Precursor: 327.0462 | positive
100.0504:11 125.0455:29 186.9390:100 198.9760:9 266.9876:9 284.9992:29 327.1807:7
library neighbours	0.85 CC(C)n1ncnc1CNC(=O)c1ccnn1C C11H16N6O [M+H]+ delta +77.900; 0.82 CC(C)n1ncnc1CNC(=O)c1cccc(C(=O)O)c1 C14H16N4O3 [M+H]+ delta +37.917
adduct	[M+H]+
formula	C12H15BrN4O2
fragments	284.9992 C9H10BrN4O2+; 266.9876 C9H8BrN4O+; 186.9390 C6H4BrO2+; 125.0455 C4H5N4O+
smiles	c1(CNC(=O)c2oc(Br)cc2C)nncn1C(C)C
instrument	Orbitrap ID-X
collision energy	NCE 30
